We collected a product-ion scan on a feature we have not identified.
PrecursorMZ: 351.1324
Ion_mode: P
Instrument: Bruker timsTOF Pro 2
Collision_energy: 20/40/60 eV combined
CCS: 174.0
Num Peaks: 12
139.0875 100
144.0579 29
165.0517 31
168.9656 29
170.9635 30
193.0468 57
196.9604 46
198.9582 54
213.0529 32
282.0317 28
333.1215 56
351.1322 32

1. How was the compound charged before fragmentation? [M+H]+
2. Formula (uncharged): C18H17F3N2O2
3. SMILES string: c1(=O)c(NC(=O)C2CC2c2ccccc2C(F)(F)F)c(C)ccn1C
